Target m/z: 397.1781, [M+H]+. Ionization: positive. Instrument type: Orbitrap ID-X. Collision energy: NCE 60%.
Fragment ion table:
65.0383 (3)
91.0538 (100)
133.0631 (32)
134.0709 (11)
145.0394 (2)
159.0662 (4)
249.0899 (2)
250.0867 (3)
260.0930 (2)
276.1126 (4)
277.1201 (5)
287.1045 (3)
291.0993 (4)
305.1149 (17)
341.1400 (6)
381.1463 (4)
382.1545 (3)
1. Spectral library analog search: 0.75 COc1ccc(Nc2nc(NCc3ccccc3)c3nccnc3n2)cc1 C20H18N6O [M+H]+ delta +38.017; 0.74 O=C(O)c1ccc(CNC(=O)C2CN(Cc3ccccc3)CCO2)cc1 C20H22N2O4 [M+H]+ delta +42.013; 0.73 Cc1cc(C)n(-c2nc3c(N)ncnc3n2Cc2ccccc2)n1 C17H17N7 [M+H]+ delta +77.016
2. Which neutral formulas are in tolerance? C23H20N6O (+2.4 ppm), C15H21F5N6O (+2.8 ppm), C14H27Cl2FN8 (-2.9 ppm), C17H27F3N2O3S (+3.5 ppm); 57 CHNOPSFCl formulas within 5 ppm
3. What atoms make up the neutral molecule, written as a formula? C23H20N6O
4. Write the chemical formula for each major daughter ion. 381.1463 C22H17N6O+, 305.1149 C16H13N6O+, 291.0993 C15H11N6O+, 287.1045 C16H11N6+, 277.1201 C15H13N6+, 134.0709 C7H8N3+, 133.0631 C7H7N3+, 91.0538 C7H7+
5. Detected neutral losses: C7H8 (toluene) to 305.1149
6. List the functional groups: methoxy; benzene ring; imidazole; pyrimidine
7. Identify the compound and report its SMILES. c12cccc(OC)c1nc(-n1c(N)nc3ccccc31)nc2NCc1ccccc1
